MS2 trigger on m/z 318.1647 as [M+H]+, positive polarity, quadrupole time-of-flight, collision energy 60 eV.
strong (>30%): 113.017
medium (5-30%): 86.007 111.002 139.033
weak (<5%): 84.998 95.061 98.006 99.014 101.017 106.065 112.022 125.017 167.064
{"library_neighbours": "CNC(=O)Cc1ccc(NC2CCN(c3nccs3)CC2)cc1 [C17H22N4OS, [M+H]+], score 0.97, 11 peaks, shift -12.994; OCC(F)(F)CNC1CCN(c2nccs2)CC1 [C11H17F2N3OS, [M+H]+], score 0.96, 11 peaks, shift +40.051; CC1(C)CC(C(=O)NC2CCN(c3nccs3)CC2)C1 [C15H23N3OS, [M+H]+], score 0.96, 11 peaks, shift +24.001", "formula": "C17H23N3OS", "fragments": "139.033 C6H7N2S+, 113.017 C4H5N2S+, 112.022 C5H6NS+, 111.002 C4H3N2S+, 86.007 C3H4NS+", "smiles": "OCCCc1cccc(NC2CCN(c3nccs3)CC2)c1"}
